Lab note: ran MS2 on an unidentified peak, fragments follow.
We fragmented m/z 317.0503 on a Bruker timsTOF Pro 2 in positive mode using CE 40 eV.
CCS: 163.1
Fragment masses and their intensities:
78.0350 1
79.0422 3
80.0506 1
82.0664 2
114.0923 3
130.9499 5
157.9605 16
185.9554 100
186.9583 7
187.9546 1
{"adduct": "[M+H]+", "formula": "C12H17BrN2O3", "smiles": "COC1CC(CO)N(C(=O)c2cc(Br)cn2C)C1"}
